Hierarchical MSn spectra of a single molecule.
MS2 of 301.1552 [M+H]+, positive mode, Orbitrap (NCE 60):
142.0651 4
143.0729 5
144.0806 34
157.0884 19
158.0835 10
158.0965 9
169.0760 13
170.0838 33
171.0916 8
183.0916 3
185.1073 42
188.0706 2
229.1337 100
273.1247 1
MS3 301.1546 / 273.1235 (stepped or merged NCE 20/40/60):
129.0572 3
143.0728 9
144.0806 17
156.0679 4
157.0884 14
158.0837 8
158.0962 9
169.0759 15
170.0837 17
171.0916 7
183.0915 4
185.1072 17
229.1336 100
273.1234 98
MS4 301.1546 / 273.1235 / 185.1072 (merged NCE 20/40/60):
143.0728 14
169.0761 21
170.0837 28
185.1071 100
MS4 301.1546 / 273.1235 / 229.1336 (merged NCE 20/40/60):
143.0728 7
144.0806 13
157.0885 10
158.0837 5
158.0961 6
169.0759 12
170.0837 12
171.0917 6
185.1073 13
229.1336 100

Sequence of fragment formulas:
C17H21N2O3+, minus C2H4 gives C15H17N2O3+, minus C3H4O3 gives C12H13N2+
C17H21N2O3+, minus C2H4 gives C15H17N2O3+, minus CO2 gives C14H17N2O+
1. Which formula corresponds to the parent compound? C17H20N2O3
2. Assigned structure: CCOC(=O)c1cnc2ccc(C)cc2c1N1CCOCC1
